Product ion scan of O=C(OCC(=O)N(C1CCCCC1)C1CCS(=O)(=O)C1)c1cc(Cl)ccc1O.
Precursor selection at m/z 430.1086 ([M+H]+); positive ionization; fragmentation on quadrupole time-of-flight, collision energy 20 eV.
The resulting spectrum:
质荷比,相对强度,归属
154.990,100,C7H4ClO2+
194.049,9,C6H12NO4S+
212.995,9,C9H6ClO4+
218.121,5,C10H20NO2S+
276.126,31,C12H22NO4S+
348.030,23,C13H15ClNO6S+
430.109,11,C19H25ClNO6S+
Ion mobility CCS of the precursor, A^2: 196.7
